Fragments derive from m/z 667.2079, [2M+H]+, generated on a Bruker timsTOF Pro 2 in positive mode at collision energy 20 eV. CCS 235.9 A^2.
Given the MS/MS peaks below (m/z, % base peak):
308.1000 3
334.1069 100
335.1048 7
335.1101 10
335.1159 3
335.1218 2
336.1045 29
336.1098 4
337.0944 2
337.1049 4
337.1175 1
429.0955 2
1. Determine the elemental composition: C15H16ClN5O2
